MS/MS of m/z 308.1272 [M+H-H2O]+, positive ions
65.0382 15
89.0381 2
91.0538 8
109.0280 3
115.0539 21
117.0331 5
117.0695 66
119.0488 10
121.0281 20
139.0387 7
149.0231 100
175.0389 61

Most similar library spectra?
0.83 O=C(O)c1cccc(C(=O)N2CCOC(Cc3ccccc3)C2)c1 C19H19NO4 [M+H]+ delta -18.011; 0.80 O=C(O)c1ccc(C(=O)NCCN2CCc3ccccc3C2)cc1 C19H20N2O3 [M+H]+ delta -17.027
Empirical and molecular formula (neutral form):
C19H19NO4
Determine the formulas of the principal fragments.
175.0389 C10H7O3+; 117.0695 C9H9+; 115.0539 C9H7+
MS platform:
Orbitrap ID-X
CE:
NCE 60%
